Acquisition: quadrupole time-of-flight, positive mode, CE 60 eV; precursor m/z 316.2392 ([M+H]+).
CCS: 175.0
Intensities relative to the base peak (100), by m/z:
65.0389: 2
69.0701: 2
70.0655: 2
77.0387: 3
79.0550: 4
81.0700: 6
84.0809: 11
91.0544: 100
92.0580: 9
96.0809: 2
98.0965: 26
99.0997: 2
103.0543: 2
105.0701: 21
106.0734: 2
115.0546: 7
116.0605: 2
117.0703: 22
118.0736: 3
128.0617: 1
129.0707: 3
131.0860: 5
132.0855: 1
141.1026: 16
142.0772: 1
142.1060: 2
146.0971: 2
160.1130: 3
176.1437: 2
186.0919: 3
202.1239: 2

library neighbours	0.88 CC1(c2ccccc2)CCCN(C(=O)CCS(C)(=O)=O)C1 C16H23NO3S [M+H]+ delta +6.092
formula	C19H29N3O
smiles	CC1(c2ccccc2)CCCN(C(=O)NCC2CCNCC2)C1
